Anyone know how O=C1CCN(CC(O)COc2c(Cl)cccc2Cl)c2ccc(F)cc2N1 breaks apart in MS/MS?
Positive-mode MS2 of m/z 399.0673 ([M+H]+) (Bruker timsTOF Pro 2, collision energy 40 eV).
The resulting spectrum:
# m/e Intensity Ion
112.056 4 C6H7FN+
124.056 3 C7H7FN+
125.052 6 C6H6FN2+
137.052 18 C7H6FN2+
138.059 7 C7H7FN2+
139.067 14 C7H8FN2+
140.075 8 C7H9FN2+
148.056 6 C9H7FN+
150.059 8 C8H7FN2+
151.067 69 C8H8FN2+
153.083 29 C8H10FN2+
163.066 3 C9H8FN2+
164.075 16 C9H9FN2+
177.083 43 C10H10FN2+
178.091 100 C10H11FN2+
180.070 6
193.078 4
195.093 6 C10H12FN2O+
216.982 4 C9H7Cl2O2+
357.056 5 C16H16Cl2FN2O2+
CCS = 180.4
